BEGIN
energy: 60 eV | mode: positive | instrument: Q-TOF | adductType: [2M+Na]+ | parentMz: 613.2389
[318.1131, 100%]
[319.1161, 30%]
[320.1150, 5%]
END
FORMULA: C15H21NO3S
RDBE: 6
